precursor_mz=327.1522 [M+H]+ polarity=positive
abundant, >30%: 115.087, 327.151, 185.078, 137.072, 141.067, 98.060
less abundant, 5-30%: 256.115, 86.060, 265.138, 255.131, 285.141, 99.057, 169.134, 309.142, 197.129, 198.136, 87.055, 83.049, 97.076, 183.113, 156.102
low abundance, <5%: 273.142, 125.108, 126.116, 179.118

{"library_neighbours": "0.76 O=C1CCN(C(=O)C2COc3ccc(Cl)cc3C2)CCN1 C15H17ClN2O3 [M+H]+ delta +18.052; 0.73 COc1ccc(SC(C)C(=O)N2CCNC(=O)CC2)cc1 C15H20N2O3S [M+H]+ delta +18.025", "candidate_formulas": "C16H20F2N2O3 (+2.2 ppm), C14H22F4N2S (+2.9 ppm), C9H23N6O5P (-5.6 ppm), C9H23FN8S2 (-6.7 ppm); 42 CHNOPSFCl formulas within 10 ppm", "formula": "C16H20F2N2O3", "groups": "amide, lactam, benzene ring, aryl fluoride", "smiles": "CC(C)C(Oc1ccc(F)cc1F)C(=O)N1CCNC(=O)CC1", "instrument": "Bruker timsTOF Pro 2", "collision_energy": "20 eV", "ccs": "171.4"}
